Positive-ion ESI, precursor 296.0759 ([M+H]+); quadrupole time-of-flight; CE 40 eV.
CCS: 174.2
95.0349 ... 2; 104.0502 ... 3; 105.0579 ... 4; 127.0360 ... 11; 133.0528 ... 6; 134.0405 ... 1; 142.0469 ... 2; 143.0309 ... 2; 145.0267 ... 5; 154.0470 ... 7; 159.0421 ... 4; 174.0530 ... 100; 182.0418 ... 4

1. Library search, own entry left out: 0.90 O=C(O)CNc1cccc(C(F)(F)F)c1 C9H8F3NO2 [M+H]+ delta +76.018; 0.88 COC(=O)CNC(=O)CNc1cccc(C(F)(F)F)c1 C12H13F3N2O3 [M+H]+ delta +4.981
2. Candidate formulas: C12H8F3N5O (+1.8 ppm), C12H16F3NS2 (+3.4 ppm), C17H13NO2S (+6.5 ppm); 44 CHNOPSFCl formulas within 10 ppm
3. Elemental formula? C12H8F3N5O
4. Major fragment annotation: 182.0418 C9H6F2NO+; 174.0530 C8H7F3N+; 145.0267 C7H4F3+
5. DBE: 10
6. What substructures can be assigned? amide; nitrile; benzene ring; trifluoromethyl
7. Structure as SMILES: N#Cc1nncn1CC(=O)Nc1ccc(C(F)(F)F)cc1
